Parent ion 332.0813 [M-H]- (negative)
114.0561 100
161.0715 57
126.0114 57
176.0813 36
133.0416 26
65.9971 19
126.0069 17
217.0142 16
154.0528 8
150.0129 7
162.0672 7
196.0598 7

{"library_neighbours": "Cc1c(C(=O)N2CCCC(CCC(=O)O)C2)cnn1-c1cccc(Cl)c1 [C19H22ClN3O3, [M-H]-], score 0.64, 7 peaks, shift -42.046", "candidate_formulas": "C13H19NO7S (+1.1 ppm), C16H16ClN3O3 (+1.7 ppm), C13H23Cl2F2NS (-3.2 ppm), C12H12ClN9O (+9.7 ppm); 75 CHNOPSFCl formulas within 10 ppm", "formula": "C16H16ClN3O3", "fragments": "176.0813 C9H10N3O-; 161.0715 C9H9N2O-; 114.0561 C5H8NO2-", "rdbe": "10", "smiles": "Cc1c(C(=O)N2CCCC2C(=O)O)cnn1-c1cccc(Cl)c1", "instrument": "Bruker timsTOF Pro 2", "collision_energy": "60 eV", "ccs": "178.9"}
